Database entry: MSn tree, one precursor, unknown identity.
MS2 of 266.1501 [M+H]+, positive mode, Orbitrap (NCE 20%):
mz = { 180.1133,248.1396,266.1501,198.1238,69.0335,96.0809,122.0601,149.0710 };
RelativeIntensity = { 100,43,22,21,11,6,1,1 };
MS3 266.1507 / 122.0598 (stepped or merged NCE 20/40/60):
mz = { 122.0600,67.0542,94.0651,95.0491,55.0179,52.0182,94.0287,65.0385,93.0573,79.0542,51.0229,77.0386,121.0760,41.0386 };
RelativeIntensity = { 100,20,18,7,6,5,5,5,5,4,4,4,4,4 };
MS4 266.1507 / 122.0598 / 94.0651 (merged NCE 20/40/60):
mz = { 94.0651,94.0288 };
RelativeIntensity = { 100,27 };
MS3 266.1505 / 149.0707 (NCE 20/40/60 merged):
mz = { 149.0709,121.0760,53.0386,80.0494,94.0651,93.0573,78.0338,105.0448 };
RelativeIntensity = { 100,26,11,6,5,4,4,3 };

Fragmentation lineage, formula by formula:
C13H20N3O3+, minus C6H12N2O2 gives C7H8NO+, minus CO gives C6H8N+
C13H20N3O3+, minus C5H11NO2 gives C8H9N2O+
- Provide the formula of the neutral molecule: C13H19N3O3
- Inferred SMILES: Cc1noc(CC2(O)CCCN(C(=O)C3CC3)C2)n1
